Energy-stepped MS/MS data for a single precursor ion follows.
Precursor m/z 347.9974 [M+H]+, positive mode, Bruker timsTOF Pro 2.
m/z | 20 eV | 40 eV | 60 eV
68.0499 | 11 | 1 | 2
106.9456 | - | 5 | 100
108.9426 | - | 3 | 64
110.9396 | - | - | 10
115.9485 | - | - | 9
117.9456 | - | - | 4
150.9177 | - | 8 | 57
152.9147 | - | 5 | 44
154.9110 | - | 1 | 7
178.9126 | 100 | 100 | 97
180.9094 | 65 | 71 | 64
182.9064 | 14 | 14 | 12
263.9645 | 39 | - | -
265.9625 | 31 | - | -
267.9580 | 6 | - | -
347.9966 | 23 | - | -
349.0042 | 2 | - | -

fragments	263.9645 C9H8Cl2NO2S+, 178.9126 C5HCl2OS+, 150.9177 C4HCl2S+, 68.0499 C4H6N+
formula	C12H11Cl2N3O3S
smiles	Cc1noc(C2CC(O)CN2C(=O)c2cc(Cl)sc2Cl)n1
name	(3R,5R)-1-(2,5-dichlorothiophene-3-carbonyl)-5-(3-methyl-1,2,4-oxadiazol-5-yl)pyrrolidin-3-ol
